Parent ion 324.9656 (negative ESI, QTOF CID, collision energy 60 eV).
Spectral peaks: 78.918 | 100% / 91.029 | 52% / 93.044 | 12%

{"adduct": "[M-H]-", "formula": "C12H11BrN2O2S", "fragments": "93.044 C5H5N2-; 91.029 C5H3N2-; 78.918 Br-", "diagnostic_ions": "78.918 = bromide", "smiles": "c1(NS(=O)(=O)c2cccc(C)c2Br)ccccn1", "name": "2-bromo-3-methyl-N-(pyridin-2-yl)benzene-1-sulfonamide"}
